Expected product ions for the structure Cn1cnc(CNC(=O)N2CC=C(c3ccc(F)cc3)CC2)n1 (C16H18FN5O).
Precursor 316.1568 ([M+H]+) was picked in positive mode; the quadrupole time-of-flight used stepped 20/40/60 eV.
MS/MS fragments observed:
96.0557:77 113.0825:25 133.0458:12 139.0618:93 146.0530:100 161.0767:45 178.1036:36
